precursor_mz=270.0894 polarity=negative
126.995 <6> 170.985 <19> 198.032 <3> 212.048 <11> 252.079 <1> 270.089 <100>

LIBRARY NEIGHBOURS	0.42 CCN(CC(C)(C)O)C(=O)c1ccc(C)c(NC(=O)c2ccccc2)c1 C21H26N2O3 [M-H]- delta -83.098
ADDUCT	[M-H]-
FORMULA	C13H18ClNO3
PRECURSOR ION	C13H17ClNO3-
SMILES	CCN(CC(C)(C)O)C(=O)c1cc(Cl)ccc1O
INSTRUMENT	Orbitrap ID-X
COLLISION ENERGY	NCE 20
